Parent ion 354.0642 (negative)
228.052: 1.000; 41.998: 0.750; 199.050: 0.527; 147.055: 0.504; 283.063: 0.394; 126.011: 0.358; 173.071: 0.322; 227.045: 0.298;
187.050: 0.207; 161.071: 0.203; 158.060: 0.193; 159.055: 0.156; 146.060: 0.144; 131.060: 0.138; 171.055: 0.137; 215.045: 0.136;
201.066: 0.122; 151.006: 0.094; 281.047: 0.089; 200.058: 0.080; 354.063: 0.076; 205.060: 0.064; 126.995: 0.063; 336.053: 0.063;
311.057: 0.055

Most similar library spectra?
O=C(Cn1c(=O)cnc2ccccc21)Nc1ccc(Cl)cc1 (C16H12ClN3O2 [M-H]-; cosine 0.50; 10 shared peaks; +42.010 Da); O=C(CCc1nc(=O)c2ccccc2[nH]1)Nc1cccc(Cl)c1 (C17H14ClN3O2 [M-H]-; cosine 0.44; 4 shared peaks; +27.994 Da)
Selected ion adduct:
[M-H]-
Exact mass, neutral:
355.0724
What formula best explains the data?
C18H14ClN3O3
Double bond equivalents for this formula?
13
Notes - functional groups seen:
lactam, benzene ring, pyridine, furan, aryl chloride
Resolved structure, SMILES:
Cc1cc(C)c2c3c(oc2n1)C(=O)N(c1cccc(Cl)c1)CC(=O)N3
Instrument:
Orbitrap ID-X
Which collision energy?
NCE 45
